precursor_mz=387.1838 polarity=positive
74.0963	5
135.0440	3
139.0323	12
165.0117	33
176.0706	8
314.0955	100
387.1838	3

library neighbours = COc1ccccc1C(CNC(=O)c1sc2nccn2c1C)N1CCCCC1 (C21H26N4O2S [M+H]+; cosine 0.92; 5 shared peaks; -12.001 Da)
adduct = [M+H]+
candidate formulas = C13H23FN10OS (+1.1 ppm), C20H26N4O2S (-2.9 ppm), C12H24F6N4O3 (+3.3 ppm), C16H22N10S (+4.0 ppm), C15H29F2N2O5P (-4.4 ppm); 47 CHNOPSFCl formulas within 5 ppm
formula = C20H26N4O2S
fragments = 314.0955 C16H16N3O2S+; 165.0117 C7H5N2OS+; 139.0323 C6H7N2S+
rdbe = 10
smiles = CCN(CC)C(CNC(=O)c1sc2nccn2c1C)c1cccc(OC)c1
instrument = Orbitrap ID-X
collision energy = NCE 20%
